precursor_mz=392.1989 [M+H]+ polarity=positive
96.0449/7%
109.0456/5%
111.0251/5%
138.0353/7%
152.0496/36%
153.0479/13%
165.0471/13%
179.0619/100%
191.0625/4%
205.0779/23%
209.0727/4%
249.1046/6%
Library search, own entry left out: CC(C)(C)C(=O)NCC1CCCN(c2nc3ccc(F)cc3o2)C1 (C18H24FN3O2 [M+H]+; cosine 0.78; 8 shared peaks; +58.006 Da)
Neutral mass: 391.1907
Possible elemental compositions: C17H27F2N3O5 (-0.6 ppm), C20H26FN3O4 (+2.3 ppm), C18H25F4N3O2 (+8.5 ppm); 79 CHNOPSFCl formulas within 10 ppm
Formula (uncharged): C20H26FN3O4
Assigned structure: CCOC(C(=O)NCC1(C)CN(c2nc3c(F)cccc3o2)CCO1)C1CC1
Name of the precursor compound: 2-cyclopropyl-2-ethoxy-N-{[4-(4-fluoro-1,3-benzoxazol-2-yl)-2-methylmorpholin-2-yl]methyl}acetamide
Which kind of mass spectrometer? Bruker timsTOF Pro 2
CE: 60 eV
Collision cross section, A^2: 190.6
